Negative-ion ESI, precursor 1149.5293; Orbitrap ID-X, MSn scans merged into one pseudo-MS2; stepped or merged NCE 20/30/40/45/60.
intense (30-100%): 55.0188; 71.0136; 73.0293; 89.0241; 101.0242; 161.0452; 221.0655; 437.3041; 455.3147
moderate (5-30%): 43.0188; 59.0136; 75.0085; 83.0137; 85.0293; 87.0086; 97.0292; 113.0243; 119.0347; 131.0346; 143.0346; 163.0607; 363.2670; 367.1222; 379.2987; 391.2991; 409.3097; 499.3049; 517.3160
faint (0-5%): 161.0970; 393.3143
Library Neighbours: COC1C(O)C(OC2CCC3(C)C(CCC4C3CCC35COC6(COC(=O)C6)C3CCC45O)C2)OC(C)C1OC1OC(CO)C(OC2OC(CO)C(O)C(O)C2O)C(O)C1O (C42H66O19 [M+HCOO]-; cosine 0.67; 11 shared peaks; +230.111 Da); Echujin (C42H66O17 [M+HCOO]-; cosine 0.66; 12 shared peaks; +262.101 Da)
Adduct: [M-H]-
Formula: C54H86O26
Fragments: 455.3147 C29H43O4-; 437.3041 C29H41O3-; 221.0655 C8H13O7-; 161.0452 C6H9O5-; 101.0242 C4H5O3-; 89.0241 C3H5O3-; 71.0136 C3H3O2-; 55.0188 C3H3O-
Class: Terpene glycosides
Smiles: CC1OC(OC2C(CO)OC(OCC3OC(OC(=O)C45CCC6(C)C(=CCC7C8(C)CC(O)C(O)C(C)(C(=O)O)C8CCC76C)C4CC(C)(C)CC5O)C(OC4OC(CO)C(O)C(O)C4O)C(O)C3O)C(O)C2O)C(O)C(O)C1O
